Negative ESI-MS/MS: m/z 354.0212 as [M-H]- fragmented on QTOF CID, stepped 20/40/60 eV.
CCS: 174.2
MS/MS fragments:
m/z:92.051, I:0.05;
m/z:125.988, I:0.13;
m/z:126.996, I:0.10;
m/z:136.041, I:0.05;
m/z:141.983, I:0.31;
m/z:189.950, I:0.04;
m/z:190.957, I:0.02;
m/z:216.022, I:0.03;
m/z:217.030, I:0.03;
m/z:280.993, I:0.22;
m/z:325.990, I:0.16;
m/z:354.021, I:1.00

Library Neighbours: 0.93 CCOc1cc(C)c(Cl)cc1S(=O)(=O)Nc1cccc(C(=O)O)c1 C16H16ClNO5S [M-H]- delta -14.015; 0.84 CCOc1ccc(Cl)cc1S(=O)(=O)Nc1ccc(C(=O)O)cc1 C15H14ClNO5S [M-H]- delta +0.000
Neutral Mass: 355.0281
Formula: C15H14ClNO5S
Precursor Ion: C15H13ClNO5S-
Smiles: CCOc1ccc(Cl)cc1S(=O)(=O)Nc1cccc(C(=O)O)c1
Name: 3-(5-chloro-2-ethoxybenzenesulfonamido)benzoic acid
